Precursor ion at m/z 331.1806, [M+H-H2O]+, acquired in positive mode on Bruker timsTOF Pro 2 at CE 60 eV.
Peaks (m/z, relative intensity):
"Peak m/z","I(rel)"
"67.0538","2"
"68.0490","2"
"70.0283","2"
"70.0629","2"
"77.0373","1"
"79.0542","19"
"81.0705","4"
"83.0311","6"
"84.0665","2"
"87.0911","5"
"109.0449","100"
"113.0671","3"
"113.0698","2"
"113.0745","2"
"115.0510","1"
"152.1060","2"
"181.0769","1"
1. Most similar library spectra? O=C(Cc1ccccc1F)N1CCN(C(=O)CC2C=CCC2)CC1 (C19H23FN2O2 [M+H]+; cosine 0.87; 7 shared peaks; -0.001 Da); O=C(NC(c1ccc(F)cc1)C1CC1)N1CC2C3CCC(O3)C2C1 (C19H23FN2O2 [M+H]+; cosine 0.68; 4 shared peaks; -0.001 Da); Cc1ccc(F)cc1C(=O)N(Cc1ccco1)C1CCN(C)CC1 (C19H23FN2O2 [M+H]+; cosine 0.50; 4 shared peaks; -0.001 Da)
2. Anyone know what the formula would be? C19H25FN2O3
3. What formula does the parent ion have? C19H24FN2O2+
4. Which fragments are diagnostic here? 109.0449 = fluorobenzyl
5. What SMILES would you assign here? O=C(Cc1cccc(F)c1)N1CCN(C(=O)CC2(O)CCCC2)CC1
6. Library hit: 1-{4-[2-(3-fluorophenyl)acetyl]piperazin-1-yl}-2-(1-hydroxycyclopentyl)ethan-1-one
